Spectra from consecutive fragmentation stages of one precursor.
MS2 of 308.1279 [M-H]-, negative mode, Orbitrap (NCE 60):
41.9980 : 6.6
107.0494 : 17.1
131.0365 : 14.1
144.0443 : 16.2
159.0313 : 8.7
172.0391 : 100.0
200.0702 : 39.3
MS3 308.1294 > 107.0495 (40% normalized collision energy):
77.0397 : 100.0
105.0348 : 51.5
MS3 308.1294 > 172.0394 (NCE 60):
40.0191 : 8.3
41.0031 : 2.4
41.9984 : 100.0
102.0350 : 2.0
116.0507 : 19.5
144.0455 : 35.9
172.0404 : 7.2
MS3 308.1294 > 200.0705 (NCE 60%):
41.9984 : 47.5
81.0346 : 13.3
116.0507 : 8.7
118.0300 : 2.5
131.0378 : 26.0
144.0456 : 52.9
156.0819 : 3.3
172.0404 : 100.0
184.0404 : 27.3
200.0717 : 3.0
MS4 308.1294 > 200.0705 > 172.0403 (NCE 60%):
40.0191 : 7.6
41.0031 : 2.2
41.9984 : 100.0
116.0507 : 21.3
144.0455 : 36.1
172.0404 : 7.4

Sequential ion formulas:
C19H18NO3- -(C12H11NO2)-> C7H7O-
C19H18NO3- -(C9H12O)-> C10H6NO2-
C19H18NO3- -(C7H8O)-> C12H10NO2- -(C2H4)-> C10H6NO2-
formula: C19H19NO3
smiles: O=c1c(CCCOCc2ccccc2)c(O)[nH]c2ccccc12
